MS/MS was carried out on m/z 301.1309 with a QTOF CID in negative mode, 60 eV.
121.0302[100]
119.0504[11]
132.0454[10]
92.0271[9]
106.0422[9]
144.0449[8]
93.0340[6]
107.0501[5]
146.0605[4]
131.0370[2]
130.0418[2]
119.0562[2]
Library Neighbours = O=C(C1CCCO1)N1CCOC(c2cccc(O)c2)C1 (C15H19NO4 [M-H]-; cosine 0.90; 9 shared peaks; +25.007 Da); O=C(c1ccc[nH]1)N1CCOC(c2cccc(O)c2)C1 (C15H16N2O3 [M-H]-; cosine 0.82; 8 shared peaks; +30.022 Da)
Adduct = [M-H]-
Neutral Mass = 302.1379
Candidate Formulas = C15H18N4O3 (+0.9 ppm), C8H24ClN6O2P (-1.7 ppm), C10H19ClN8O (+3.8 ppm), C9H19N8O2P (+4.4 ppm), C14H23ClN2O3 (-5.1 ppm); 34 CHNOPSFCl formulas within 10 ppm
Formula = C15H18N4O3
Fragments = 144.0449 C9H6NO-; 132.0454 C8H6NO-; 121.0302 C7H5O2-; 119.0504 C8H7O-; 107.0501 C7H7O-; 106.0422 C5H4N3-; 93.0340 C6H5O-; 92.0271 C4H2N3-
Groups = amide; phenol; benzene ring; morpholine
Smiles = CCn1nncc1C(=O)N1CCOC(c2cccc(O)c2)C1
